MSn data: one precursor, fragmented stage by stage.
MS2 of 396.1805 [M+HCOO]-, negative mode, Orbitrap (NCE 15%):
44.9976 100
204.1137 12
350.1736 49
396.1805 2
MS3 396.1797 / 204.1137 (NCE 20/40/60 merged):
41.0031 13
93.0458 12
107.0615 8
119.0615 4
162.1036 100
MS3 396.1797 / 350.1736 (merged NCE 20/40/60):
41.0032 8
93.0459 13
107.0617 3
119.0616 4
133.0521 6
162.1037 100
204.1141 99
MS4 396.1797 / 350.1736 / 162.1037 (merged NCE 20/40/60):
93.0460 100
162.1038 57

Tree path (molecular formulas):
C19H22N7O3-, minus C8H8N4O2 gives C11H14N3O-
C19H22N7O3-, minus CH2O2 gives C18H20N7O-, minus C9H8N4O gives C9H12N3-
formula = C18H21N7O
smiles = O=C(CCNc1cnc2cnccn12)N1CCN(c2ccccn2)CC1
name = 3-({IMIDAZO[1,2-A]PYRAZIN-3-YL}AMINO)-1-[4-(PYRIDIN-2-YL)PIPERAZIN-1-YL]PROPAN-1-ONE
